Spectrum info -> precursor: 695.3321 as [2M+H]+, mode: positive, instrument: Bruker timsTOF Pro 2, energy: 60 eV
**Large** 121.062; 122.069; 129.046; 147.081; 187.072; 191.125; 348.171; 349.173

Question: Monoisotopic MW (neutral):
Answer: 347.1634
Question: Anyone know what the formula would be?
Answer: C21H21N3O2
Question: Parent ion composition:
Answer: C42H43N6O4+
Question: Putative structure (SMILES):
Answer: COc1ccccc1CC1CCCN1C(=O)c1cnc2ccccc2n1
